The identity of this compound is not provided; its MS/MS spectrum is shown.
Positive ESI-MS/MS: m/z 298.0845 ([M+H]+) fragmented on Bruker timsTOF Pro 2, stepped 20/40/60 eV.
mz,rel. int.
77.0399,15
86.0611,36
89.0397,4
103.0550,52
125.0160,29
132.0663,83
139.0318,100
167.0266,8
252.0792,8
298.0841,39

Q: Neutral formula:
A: C14H16ClNO4
Q: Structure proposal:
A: O=C(O)C1CN(C(=O)CCc2ccccc2Cl)CCO1
